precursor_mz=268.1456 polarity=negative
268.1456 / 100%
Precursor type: [M-H]-. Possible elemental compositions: C16H19N3O (+0.2 ppm), C8H21ClFN7 (-0.8 ppm), C8H23N5O3S (+2.7 ppm), C13H20FN3O2 (-4.0 ppm). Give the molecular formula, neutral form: C16H19N3O. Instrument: Orbitrap ID-X. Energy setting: NCE 20%.
